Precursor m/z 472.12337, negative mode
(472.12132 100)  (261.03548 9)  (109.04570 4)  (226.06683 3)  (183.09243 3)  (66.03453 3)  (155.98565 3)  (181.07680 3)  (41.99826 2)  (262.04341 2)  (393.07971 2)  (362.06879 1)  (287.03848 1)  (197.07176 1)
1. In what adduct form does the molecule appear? [M-H]-
2. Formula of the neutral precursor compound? C27H21ClFN3O2
3. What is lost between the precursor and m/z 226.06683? C13H11ClN2O
4. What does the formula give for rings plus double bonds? 18
5. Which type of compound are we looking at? Benzene and substituted derivatives / Anilides
6. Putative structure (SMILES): Cc1ccc(F)cc1C(=O)Nc1ccc(C(=O)N2Cc3cccn3Cc3ccccc32)c(Cl)c1
7. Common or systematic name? Lixivaptan
8. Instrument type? Orbitrap ID-X
9. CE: NCE 20/45/60 merged
